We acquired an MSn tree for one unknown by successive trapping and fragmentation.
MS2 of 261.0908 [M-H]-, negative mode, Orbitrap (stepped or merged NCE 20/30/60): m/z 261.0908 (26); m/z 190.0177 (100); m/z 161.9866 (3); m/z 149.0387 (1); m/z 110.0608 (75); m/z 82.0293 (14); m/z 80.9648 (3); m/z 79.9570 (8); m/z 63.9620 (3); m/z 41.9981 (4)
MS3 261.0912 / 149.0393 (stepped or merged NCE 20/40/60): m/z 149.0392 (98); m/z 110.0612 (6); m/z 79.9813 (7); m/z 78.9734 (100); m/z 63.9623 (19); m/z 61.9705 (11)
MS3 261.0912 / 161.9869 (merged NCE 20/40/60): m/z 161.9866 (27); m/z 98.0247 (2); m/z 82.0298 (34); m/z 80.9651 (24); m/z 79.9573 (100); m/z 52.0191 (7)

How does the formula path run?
C10H17N2O4S-, minus C6H8O2 gives C4H9N2O2S-
C10H17N2O4S-, minus C6H13N gives C4H4NO4S-
Question: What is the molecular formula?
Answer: C10H18N2O4S
Question: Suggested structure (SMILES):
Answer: O=C(O)C1CCC(NS(=O)(=O)N2CCCC2)C1
